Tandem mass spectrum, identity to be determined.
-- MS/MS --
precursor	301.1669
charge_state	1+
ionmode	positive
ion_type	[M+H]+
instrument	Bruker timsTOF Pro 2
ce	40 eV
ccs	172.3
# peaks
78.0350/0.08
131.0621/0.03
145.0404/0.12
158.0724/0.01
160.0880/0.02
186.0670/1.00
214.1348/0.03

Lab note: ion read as [M+H]+, so M = 301.1669 - 1.0073 = 300.1596 Da.
Of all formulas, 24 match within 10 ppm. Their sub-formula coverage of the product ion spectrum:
C13H21FN4O3 -0.5 ppm, 100%
C9H20N10S +1.0 ppm, 97%
C8H22ClFN8O +2.4 ppm, 95%
C16H20N4O2 +3.3 ppm, 100%
C11H21ClN8 +6.2 ppm, 98%
NOTE: C16H20N4O2 and C13H21FN4O3 tie on coverage -> reporting C16H20N4O2 (+3.3 ppm, RDBE 9)
Annotated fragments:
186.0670 C10H8N3O+, loss of C6H13NO
145.0404 C8H5N2O+, loss of C8H16N2O
78.0350 C5H4N+, loss of C11H17N3O2
Pretty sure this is 2,2-dimethyl-4-[5-methyl-1-(pyridin-2-yl)-1H-pyrazole-4-carbonyl]morpholine, C16H20N4O2, SMILES Cc1c(C(=O)N2CCOC(C)(C)C2)cnn1-c1ccccn1.
